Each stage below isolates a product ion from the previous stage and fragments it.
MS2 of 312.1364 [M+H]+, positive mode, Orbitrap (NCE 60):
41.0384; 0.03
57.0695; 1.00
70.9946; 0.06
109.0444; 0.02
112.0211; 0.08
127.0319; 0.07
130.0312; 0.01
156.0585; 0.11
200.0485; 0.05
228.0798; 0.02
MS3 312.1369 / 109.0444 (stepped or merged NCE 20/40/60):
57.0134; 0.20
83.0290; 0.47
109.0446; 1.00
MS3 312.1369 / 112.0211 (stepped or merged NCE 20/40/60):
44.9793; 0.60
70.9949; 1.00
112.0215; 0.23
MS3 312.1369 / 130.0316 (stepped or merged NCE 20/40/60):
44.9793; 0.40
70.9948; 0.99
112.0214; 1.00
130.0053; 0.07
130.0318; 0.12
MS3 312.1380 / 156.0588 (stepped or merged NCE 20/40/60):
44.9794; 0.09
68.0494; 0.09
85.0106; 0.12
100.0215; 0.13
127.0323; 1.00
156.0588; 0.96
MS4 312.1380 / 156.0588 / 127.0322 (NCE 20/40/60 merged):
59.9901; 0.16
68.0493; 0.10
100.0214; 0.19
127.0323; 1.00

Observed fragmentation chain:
C14H22N3O3S+, minus C9H16N2O3 gives C5H6NS+
C14H22N3O3S+, minus C8H12O3 gives C6H10N3S+, minus CH3N gives C5H7N2S+
{"formula": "C14H21N3O3S", "smiles": "CCOC(=O)N1CCc2nc(NC(=O)C(C)(C)C)sc2C1"}
